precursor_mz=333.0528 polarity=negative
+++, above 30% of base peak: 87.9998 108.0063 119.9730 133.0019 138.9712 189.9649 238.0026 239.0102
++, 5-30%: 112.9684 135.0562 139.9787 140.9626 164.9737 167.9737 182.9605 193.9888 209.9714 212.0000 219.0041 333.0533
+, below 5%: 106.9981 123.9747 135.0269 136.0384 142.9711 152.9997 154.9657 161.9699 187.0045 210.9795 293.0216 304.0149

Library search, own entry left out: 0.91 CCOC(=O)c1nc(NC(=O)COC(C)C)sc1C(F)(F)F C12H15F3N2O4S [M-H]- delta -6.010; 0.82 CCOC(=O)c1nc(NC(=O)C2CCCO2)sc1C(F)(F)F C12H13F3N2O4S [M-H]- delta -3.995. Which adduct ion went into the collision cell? [M-H]-. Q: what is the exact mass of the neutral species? 334.0599. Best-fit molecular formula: C13H13F3N2O3S. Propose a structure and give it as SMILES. C(CC#C)CC(=O)Nc1nc(C(=O)OCC)c(C(F)(F)F)s1. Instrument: Bruker timsTOF Pro 2. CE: 40 eV. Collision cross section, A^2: 173.9.
